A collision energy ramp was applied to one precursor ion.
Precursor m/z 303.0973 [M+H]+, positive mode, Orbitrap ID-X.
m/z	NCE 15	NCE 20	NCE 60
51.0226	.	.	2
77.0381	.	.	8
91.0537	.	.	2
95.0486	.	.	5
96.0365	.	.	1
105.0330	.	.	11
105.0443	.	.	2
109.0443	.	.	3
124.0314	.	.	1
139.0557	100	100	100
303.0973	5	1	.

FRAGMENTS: 139.0557 C8H8FO+; 105.0330 C7H5O+
FORMULA: C16H15FN2OS
SMILES: COc1ccc(CSc2nc3ccccc3n2C)cc1F
NAME: 2-[(3-fluoro-4-methoxybenzyl)sulfanyl]-1-methyl-1H-benzimidazole
